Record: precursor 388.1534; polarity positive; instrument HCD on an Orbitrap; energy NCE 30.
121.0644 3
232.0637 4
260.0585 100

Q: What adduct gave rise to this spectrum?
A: [M+H]+
Q: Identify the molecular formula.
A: C19H22ClN5O2
Q: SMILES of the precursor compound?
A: Cc1cc(C)nc(Nc2ccc(Cl)c(C(=O)N(C)C3CCN(C)C3=O)c2)n1
